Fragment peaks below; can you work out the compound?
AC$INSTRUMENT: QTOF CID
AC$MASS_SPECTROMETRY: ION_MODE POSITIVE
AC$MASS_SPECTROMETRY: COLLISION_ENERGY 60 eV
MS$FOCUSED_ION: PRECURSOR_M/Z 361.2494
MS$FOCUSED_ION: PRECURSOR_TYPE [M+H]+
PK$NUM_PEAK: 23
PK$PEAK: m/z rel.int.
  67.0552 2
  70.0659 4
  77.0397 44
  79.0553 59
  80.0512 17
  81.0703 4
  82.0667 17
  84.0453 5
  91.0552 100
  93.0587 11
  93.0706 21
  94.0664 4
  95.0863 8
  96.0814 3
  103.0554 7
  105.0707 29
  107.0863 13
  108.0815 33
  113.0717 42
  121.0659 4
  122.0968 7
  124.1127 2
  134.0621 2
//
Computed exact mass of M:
360.2413
Elemental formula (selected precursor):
C21H33N2O3+
Which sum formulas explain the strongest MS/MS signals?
113.0717 C5H9N2O+; 108.0815 C7H10N+; 105.0707 C8H9+; 93.0706 C7H9+; 91.0552 C7H7+; 80.0512 C5H6N+; 79.0553 C6H7+; 77.0397 C6H5+
What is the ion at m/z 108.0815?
C7H10N+
Which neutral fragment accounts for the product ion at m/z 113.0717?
C16H24O2
Indicative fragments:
91.0552 = benzyl/tropylium; 77.0397 = phenyl
MolecularFormula:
C21H32N2O3
Equivalents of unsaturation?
7
Which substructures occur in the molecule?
alcohol; urea; benzene ring; piperidine
What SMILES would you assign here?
CC(CNC(=O)N1CCC(O)(C2CC2)CC1)Oc1ccc(C(C)C)cc1
